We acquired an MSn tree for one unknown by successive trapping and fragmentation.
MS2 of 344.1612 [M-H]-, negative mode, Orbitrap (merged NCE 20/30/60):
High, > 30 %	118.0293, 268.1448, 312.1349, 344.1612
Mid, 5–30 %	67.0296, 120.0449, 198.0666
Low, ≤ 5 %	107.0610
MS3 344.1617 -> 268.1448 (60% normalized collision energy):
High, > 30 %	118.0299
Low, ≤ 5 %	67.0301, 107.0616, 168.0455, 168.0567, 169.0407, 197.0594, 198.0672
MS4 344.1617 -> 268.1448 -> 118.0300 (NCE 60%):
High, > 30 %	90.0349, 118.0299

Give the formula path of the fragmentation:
C18H22N3O4- -(C2H4O3)-> C16H18N3O- -(C9H14N2)-> C7H4NO-
Molecular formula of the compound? C18H23N3O4
In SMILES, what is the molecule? CCC(CC)n1nccc1C(=O)NC(C(=O)OC)c1cccc(O)c1
